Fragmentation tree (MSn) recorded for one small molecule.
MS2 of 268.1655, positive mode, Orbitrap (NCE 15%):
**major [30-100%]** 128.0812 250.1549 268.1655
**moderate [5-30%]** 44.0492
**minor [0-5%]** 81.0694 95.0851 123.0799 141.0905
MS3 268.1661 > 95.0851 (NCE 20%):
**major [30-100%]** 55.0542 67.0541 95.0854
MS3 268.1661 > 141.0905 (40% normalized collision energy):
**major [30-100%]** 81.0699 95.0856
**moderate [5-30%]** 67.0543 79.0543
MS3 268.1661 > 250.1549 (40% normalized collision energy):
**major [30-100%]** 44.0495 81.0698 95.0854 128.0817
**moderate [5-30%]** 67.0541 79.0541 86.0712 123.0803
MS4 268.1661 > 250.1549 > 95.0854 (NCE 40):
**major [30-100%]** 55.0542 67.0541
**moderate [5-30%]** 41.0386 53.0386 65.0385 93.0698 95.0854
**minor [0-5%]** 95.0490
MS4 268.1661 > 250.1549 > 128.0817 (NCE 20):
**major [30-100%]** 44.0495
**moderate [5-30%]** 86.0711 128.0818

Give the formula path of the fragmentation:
C13H22N3O3+ -(C6H11N3O3)-> C7H11+
C13H22N3O3+ -(C5H9N3O)-> C8H13O2+
C13H22N3O3+ -(H2O)-> C13H20N3O2+ -(C6H9N3O2)-> C7H11+
C13H22N3O3+ -(H2O)-> C13H20N3O2+ -(C8H10O)-> C5H10N3O+
Which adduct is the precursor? [M+H]+. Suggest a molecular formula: C13H21N3O3. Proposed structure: Cc1nc(CN(C)C(=O)CC2CCCCC2O)no1.
